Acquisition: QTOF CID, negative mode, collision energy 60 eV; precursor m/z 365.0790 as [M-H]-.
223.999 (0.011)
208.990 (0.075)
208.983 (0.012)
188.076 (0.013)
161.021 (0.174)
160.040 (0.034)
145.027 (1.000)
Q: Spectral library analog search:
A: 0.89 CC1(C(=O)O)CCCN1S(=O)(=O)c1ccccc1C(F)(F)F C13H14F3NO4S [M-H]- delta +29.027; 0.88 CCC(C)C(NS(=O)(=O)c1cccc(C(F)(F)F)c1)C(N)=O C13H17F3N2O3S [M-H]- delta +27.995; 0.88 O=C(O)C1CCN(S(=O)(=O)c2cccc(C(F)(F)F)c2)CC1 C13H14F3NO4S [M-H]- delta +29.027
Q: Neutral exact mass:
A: 366.0861
Q: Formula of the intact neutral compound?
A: C14H17F3N2O4S
Q: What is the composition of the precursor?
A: C14H16F3N2O4S-
Q: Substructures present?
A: carboxylic acid; tertiary amine; sulfonamide; benzene ring; piperazine; trifluoromethyl
Q: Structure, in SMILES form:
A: CC(C(=O)O)N1CCN(S(=O)(=O)c2ccc(C(F)(F)F)cc2)CC1
